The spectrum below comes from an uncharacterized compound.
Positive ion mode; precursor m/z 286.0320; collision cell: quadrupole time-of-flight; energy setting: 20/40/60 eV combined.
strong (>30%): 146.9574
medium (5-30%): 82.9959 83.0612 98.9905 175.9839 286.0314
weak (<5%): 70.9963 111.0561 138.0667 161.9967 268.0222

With [M+H]+ as the ion type, we get M = 286.0320 - 1.0073 = 285.0247.
How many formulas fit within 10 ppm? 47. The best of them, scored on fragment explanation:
C8H11ClF2N3O2P +0.6 ppm, 99%
C10H11N3O3S2 +1.9 ppm, 100%
C7H12FN3O4S2 -2.1 ppm, 100%
C7H10ClF2N5OS -5.4 ppm, 100%
C7H9F2N3O5S +5.7 ppm, 100%
Fragment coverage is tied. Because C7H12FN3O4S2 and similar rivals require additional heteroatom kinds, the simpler C10H11N3O3S2 is chosen (+1.9 ppm; RDBE 7).
The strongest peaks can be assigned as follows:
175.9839 C5H6NO2S2+, loss of C5H6N2O
146.9574 C4H3O2S2+, loss of C6H9N3O
83.0612 C4H7N2+, loss of C6H5NO3S2
82.9959 C4H3S+, loss of C6H9N3O3S
Matched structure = N-[(3-cyclopropyl-1,2,4-oxadiazol-5-yl)methyl]thiophene-2-sulfonamide, C10H11N3O3S2, C1CC1c1noc(CNS(=O)(=O)c2cccs2)n1
